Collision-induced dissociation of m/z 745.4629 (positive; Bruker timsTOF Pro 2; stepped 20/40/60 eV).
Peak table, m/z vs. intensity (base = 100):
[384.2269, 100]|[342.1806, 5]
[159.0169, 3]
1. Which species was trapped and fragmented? [2M+Na]+
2. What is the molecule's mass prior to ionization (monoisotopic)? 361.2365
3. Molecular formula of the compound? C20H31N3O3
4. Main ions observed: 384.2269 C20H31N3NaO3+; 159.0169 C6H4N2NaO2+
5. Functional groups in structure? urea, pyridine, piperidine
6. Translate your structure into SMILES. CC(C)Oc1ncccc1NC(=O)N1CCC(OCC2CCCC2)CC1
